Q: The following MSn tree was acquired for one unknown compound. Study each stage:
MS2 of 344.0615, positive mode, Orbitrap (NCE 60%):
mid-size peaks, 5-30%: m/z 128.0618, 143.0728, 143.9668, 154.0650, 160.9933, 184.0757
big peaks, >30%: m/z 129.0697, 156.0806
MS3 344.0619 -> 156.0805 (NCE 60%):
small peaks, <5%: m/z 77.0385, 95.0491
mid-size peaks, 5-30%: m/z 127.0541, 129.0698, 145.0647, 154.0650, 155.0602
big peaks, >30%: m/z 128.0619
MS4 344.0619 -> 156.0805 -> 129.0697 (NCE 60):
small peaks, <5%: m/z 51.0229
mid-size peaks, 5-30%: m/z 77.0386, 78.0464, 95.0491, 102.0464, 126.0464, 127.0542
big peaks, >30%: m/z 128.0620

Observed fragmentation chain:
C17H15ClN3OS+ -(C6H5ClN2OS)-> C11H10N+ -(CHN)-> C10H9+
What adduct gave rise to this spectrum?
[M+H]+
Based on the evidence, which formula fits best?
C17H14ClN3OS
Can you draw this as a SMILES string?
c1ccc2c(NCC(=O)NN=Cc3ccc(Cl)s3)cccc2c1
